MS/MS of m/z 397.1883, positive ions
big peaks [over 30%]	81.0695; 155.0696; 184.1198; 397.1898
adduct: [M+Na]+
neutral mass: 374.1988
formula: C16H30N4O4S
precursor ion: C16H30N4NaO4S+
fragments: 184.1198 C9H16N2O2+, 155.0696 C8H11O3+, 81.0695 C6H9+
smiles: C(COCCNC(=O)CCCCC1SCC2NC(=O)NC21)OCCN
instrument: Orbitrap ID-X
collision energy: merged NCE 20/60
